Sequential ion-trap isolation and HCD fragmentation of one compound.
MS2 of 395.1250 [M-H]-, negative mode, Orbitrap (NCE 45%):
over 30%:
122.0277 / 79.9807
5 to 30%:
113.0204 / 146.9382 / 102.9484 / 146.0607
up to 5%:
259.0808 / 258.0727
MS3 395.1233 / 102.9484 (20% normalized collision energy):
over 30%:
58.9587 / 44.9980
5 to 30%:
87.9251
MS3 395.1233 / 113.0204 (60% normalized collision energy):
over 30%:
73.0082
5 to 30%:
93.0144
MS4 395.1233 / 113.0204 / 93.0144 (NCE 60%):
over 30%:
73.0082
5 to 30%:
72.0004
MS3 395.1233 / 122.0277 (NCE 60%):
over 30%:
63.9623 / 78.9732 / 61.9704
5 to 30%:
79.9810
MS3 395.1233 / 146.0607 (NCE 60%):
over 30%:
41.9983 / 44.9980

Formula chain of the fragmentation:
C19H21F2N2O3S-, minus C13H18N2O3S gives C6H3F2-, minus FH gives C6H2F-
C19H21F2N2O3S-, minus C16H13F2NO gives C3H8NO2S-
C19H21F2N2O3S-, minus C10H13F2NO2S gives C9H8NO-
Question: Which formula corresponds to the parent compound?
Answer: C19H22F2N2O3S
Question: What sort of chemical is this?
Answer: Anilides
Question: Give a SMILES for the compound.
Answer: CC(CNS(=O)(=O)C(C)C)c1ccc(NC(=O)c2cc(F)cc(F)c2)cc1
